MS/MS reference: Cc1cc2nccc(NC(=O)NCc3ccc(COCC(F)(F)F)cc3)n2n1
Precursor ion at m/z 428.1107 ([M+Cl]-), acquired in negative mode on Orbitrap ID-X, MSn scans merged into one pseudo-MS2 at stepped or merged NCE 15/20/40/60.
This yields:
| MZ | int |
| :-: | :-: |
| 392.1340 | 47.9 |
| 147.0674 | 100.0 |
| 106.0410 | 2.9 |
| 96.0567 | 13.0 |
| 50.0033 | 6.9 |
